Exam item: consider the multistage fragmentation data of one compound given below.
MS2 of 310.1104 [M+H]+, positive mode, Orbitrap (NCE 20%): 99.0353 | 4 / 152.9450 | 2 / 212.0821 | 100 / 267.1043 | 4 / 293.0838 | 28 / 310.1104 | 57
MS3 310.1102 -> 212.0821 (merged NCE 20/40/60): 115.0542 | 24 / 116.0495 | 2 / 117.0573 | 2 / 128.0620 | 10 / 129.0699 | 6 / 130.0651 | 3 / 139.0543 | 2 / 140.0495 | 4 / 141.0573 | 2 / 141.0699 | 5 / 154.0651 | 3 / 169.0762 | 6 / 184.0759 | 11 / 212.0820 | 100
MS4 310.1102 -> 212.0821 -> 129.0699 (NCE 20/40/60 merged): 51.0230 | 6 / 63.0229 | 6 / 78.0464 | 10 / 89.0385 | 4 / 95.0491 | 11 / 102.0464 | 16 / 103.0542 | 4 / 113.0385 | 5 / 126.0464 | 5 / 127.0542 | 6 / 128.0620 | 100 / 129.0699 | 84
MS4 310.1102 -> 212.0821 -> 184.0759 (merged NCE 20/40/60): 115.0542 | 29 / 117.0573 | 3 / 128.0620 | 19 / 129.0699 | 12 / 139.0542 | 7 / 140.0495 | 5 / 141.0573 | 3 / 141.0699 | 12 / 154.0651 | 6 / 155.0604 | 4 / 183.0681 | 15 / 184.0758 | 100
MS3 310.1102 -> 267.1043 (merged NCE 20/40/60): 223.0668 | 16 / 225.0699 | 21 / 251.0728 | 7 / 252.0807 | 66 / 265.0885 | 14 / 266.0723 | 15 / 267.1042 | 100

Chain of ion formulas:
C16H13FN5O+ -(C4H3FN2)-> C12H10N3O+ -(N2)-> C12H10NO+
C16H13FN5O+ -(CHNO)-> C15H12FN4+
formula	C16H12FN5O
smiles	CC1(c2ncncc2F)NC(=O)c2cc(-c3cn[nH]c3)ccc21
